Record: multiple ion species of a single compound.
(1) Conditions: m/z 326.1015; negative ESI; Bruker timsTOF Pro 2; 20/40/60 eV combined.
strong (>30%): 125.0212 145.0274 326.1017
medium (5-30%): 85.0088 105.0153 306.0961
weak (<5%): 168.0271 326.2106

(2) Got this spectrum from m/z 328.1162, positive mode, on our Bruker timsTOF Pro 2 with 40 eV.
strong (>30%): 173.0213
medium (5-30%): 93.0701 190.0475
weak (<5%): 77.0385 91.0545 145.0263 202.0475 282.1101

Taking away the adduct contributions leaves 327.1088 from 326.1015 as [M-H]-; 327.1089 from 328.1162 as [M+H]+.
formula: C16H16F3NO3
fragments: from the [M+H]+ precursor, 282.1101 C15H15F3NO+; 190.0475 C8H7F3NO+; 173.0213 C8H4F3O+; 93.0701 C7H9+; 77.0385 C6H5+
smiles: O=C(O)C1CC2CCC1N(C(=O)c1ccc(C(F)F)cc1F)C2
